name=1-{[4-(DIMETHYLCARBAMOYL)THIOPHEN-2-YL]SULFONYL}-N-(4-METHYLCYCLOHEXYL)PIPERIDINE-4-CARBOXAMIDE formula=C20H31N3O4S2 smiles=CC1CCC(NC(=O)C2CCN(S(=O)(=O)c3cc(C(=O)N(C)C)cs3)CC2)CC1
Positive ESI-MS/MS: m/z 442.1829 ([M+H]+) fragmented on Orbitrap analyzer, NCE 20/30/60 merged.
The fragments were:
    442.1829, 100 (C20H32N3O4S2+)
    329.0621, 28 (C13H17N2O4S2+)
    301.0676, 40 (C12H17N2O3S2+)
    287.1424, 29 (C13H23N2O3S+)
    247.0207, 21 (C8H11N2O3S2+)
    217.9942, 30 (C7H8NO3S2+)
    112.1117, 17 (C7H14N+)
    82.0649, 16 (C5H8N+)
